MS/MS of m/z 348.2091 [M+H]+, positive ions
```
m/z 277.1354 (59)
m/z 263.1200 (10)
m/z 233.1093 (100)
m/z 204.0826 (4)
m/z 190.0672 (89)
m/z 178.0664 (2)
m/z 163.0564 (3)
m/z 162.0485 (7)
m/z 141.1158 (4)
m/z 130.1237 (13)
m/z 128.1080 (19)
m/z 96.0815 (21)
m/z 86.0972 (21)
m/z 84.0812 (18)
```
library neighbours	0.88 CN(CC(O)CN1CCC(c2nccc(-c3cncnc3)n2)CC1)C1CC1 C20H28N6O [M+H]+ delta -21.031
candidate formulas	C19H26FN3O2 (+2.6 ppm), C19H29N3OS (-3.8 ppm), C16H30ClF4N (+4.4 ppm), C16H30FN3O2S (-7.1 ppm); 28 CHNOPSFCl formulas within 10 ppm
formula	C19H26FN3O2
precursor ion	C19H27FN3O2+
fragments	277.1354 C15H18FN2O2+; 233.1093 C13H14FN2O+; 190.0672 C11H9FNO+; 96.0815 C6H10N+; 86.0972 C5H12N+
diagnostic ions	84.0812 = tetrahydropyridinium (piperidine type)
groups	alcohol, tertiary amine, benzene ring, piperidine, aryl fluoride
smiles	CN(CC(O)CN1CCC(c2noc3cc(F)ccc23)CC1)C1CC1
instrument	Bruker timsTOF Pro 2
collision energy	40 eV
